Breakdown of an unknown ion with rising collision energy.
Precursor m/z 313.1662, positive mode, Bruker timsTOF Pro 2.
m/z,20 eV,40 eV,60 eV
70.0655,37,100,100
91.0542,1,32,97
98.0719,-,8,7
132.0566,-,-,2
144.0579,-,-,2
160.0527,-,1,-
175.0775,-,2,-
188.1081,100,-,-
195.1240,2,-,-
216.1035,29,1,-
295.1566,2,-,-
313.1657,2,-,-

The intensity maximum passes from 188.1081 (C12H14NO+) at low energy to 70.0655 (C4H8N+) at high energy.
Which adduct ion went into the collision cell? [M+H]+
Formula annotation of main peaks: 216.1035 C13H14NO2+, 188.1081 C12H14NO+, 91.0542 C7H7+, 70.0655 C4H8N+
Chemical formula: C17H20N4O2
SMILES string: C1CCC(C(=O)Nc2cc(C)n[nH]2)N1C(=O)Cc1ccccc1
